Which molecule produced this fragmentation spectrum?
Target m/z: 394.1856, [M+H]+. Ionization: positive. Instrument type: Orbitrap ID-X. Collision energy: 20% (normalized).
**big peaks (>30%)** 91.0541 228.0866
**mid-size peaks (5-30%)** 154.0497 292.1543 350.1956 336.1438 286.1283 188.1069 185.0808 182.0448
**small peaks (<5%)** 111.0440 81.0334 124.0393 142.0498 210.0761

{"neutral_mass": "393.1788", "precursor_ion": "C20H28NO7+", "fragments": "350.1956 C19H28NO5+, 336.1438 C17H22NO6+, 292.1543 C16H22NO4+, 286.1283 C13H20NO6+, 228.0866 C10H14NO5+, 188.1069 C12H14NO+, 154.0497 C7H8NO3+, 91.0541 C7H7+", "neutral_losses": "CO2 (carbon dioxide) to 350.1956", "diagnostic_ions": "91.0541 = benzyl/tropylium", "formula": "C20H27NO7", "rdbe": "8", "groups": "ester; carbamate; benzene ring", "smiles": "c1cccc(COC(=O)NC2CC(OCC(=O)OCC)C3OC(C)(C)OC23)c1"}
